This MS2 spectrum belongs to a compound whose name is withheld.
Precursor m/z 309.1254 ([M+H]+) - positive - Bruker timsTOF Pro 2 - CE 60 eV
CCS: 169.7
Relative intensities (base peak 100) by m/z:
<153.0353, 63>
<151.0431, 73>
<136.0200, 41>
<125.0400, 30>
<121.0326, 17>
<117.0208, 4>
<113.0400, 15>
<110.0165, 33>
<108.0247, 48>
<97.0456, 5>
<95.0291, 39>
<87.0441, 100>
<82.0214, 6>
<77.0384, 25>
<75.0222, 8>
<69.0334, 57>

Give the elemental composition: C15H17FN2O4
What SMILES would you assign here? C(C)OC1(c2nnc(-c3cccc(OC)c3F)o2)CCOC1
